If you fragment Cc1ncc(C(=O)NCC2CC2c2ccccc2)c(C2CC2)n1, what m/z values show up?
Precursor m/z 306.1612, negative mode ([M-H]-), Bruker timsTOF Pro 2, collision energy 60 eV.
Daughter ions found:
up to 5% at m/z 66.034 [C4H4N-] 91.030 [C5H3N2-] 91.054 [C7H7-].
5 to 30% at m/z 90.035 [C6H4N-] 104.038 [C6H4N2-] 115.030 [C7H3N2-] 117.045 [C7H5N2-] 130.053 [C8H6N2-].
over 30% at m/z 107.061 [C6H7N2-] 131.062 [C8H7N2-] 133.077 [C8H9N2-].
